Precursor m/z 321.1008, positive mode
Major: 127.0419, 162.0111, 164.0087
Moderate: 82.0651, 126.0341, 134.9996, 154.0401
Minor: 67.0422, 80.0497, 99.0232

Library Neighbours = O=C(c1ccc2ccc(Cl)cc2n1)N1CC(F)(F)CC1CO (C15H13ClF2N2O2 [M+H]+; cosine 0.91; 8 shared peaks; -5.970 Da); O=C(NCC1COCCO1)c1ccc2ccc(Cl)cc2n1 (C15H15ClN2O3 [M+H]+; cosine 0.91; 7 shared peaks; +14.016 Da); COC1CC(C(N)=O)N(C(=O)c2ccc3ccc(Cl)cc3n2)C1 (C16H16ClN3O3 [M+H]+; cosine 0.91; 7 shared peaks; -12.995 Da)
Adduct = [M+H]+
Neutral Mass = 320.0928
Formula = C16H17ClN2O3
Precursor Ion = C16H18ClN2O3+
Fragments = 162.0111 C9H5ClN+, 127.0419 C9H5N+, 126.0341 C9H4N+, 82.0651 C5H8N+, 80.0497 C5H6N+
Groups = amide; alcohol; methoxy; benzene ring; pyridine; pyrrolidine; aryl chloride
Smiles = C1C(OC)CC(CO)N1C(=O)c1ccc2ccc(Cl)cc2n1
Instrument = Bruker timsTOF Pro 2
Collision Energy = 60 eV
Ccs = 172.4
